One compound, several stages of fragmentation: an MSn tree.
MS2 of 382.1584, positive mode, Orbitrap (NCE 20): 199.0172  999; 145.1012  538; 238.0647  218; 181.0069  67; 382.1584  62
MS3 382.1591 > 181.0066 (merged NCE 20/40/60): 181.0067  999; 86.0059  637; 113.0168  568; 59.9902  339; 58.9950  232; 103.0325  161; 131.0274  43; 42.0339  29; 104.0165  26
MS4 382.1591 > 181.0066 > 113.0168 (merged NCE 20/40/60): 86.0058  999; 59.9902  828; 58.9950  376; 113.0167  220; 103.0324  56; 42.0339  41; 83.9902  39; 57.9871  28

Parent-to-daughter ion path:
C21H24N3O2S+ -(C14H19N)-> C7H5N2O2S+ -(C3O2)-> C4H5N2S+
1. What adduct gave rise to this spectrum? [M+H]+
2. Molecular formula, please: C21H23N3O2S
3. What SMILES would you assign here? Cc1ccccc1C1CC(N(C(=O)c2cnc3n(c2=O)CCS3)C2CC2)C1
